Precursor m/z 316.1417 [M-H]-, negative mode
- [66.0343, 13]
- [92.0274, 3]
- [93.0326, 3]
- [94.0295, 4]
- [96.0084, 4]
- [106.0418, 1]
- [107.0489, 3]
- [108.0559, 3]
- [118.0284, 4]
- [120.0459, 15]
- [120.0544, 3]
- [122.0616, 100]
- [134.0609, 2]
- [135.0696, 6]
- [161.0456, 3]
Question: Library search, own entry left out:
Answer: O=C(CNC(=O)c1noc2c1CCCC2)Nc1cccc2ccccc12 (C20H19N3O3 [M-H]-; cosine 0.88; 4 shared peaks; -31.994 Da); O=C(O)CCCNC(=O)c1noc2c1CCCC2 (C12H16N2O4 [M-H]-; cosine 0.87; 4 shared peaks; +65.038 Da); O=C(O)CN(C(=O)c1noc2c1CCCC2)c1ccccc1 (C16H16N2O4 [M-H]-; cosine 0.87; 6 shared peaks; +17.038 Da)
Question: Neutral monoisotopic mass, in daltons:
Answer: 317.1488
Question: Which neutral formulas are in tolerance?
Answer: C14H27Cl2F2N (+0.4 ppm), C15H19N5O3 (+0.6 ppm), C9H24ClN5O5 (+7.5 ppm); 31 CHNOPSFCl formulas within 10 ppm
Question: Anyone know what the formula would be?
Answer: C15H19N5O3
Question: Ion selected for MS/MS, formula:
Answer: C15H18N5O3-
Question: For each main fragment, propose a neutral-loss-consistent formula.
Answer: 135.0696 C6H7N4-; 122.0616 C7H8NO-; 120.0459 C7H6NO-; 94.0295 C5H4NO-; 66.0343 C4H4N-
Question: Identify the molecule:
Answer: 3-[(2S,4R)-4-methoxy-2-(1H-1,2,4-triazol-5-yl)pyrrolidine-1-carbonyl]-4,5,6,7-tetrahydro-1,2-benzoxazole
Question: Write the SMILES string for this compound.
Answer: COC1CC(c2ncn[nH]2)N(C(=O)c2noc3c2CCCC3)C1
Question: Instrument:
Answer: Bruker timsTOF Pro 2
Question: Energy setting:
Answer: 60 eV
Question: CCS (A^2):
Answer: 182.3
